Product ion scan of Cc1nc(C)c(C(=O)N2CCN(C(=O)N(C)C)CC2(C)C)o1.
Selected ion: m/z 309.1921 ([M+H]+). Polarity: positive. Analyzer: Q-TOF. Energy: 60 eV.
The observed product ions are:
mz 68.0499 intens 19 (C4H6N+) / mz 72.0449 intens 38 (C3H6NO+) / mz 94.0652 intens 2 (C6H8N+) / mz 96.0450 intens 100 (C5H6NO+) / mz 96.0815 intens 3 (C6H10N+) / mz 98.0968 intens 5 (C6H12N+) / mz 124.0399 intens 21 (C6H6NO2+) / mz 167.0826 intens 13 (C8H11N2O2+)
Collision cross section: 167.8
